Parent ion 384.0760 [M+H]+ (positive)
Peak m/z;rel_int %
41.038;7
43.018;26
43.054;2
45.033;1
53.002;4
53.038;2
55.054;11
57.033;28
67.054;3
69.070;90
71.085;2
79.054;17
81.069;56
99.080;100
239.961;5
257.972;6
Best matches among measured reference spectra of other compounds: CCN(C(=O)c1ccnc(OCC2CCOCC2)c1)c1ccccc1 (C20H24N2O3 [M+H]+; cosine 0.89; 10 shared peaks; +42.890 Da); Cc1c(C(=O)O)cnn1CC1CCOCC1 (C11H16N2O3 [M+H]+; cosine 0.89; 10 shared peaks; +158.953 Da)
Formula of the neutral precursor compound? C18H19Cl2NO4
Assign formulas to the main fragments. 99.080 C6H11O+; 81.069 C6H9+; 79.054 C6H7+; 69.070 C5H9+; 57.033 C3H5O+; 55.054 C4H7+; 43.018 C2H3O+; 41.038 C3H5+
Which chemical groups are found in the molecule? ester; benzene ring; pyridine; aryl chloride
Annotated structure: CCOC(=O)c1cn(CC2CCOCC2)c2cc(Cl)cc(Cl)c2c1=O
MS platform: Orbitrap ID-X
Which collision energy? 60% (normalized)
